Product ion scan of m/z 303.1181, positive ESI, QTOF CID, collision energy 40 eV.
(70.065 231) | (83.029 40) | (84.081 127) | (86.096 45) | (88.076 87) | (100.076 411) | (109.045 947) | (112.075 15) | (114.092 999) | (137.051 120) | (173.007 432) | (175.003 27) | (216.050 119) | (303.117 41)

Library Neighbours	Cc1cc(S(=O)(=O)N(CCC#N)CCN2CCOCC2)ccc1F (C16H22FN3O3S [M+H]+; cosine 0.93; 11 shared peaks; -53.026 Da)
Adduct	[M+H]+
Neutral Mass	302.1100
Formula	C13H19FN2O3S
Fragments	216.050 C9H11FNO2S+, 173.007 C7H6FO2S+, 114.092 C6H12NO+, 109.045 C7H6F+, 100.076 C5H10NO+, 88.076 C4H10NO+, 84.081 C5H10N+, 70.065 C4H8N+
Diagnostic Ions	109.045 = fluorobenzyl, 100.076 = methylene-morpholinium
Groups	tertiary amine; sulfonamide; benzene ring; morpholine; aryl fluoride
Smiles	Cc1cc(S(=O)(=O)NCCN2CCOCC2)ccc1F
